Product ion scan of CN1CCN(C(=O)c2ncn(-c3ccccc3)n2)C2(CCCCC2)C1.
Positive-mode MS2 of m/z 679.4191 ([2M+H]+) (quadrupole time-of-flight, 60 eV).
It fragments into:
(126.129,5) (C8H16N+),
(171.067,4) (C9H7N4+),
(172.051,5) (C9H6N3O+),
(215.093,100) (C11H11N4O+),
(228.125,3) (C12H14N5+),
(229.109,15) (C12H13N4O+),
(246.136,9) (C12H16N5O+),
(340.215,10) (C19H26N5O+)
Collision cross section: 263.4
